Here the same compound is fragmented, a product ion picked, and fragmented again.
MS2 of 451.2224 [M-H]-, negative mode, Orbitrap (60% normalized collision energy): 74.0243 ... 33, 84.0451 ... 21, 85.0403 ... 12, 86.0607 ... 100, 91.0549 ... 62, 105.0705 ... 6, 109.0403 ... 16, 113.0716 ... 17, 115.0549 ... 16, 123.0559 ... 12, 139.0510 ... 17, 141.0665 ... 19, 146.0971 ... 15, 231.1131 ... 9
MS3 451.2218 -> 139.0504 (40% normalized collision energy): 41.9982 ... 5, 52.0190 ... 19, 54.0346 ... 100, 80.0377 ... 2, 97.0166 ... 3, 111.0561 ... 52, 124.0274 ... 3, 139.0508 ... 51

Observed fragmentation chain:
C26H31N2O5- -(C20H24O3)-> C6H7N2O2-
1. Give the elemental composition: C26H32N2O5
2. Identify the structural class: Organic acids and derivatives > Peptidomimetics > Peptoid-peptide hybrids
3. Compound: Delapril
4. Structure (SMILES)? CCOC(=O)C(CCc1ccccc1)NC(C)C(=O)N(CC(=O)O)C1Cc2ccccc2C1
